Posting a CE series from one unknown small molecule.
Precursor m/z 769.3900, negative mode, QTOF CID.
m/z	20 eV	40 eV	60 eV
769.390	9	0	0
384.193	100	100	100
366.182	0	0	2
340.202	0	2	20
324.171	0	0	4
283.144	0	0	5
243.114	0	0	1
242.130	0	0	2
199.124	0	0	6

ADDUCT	[2M-H]-
FRAGMENTS	384.193 C21H26N3O4-, 340.202 C20H26N3O2-
FORMULA	C21H27N3O4
SMILES	Cc1nn(-c2ccc(C(=O)NC(C)C3CCCO3)cc2)c(C)c1CCC(=O)O
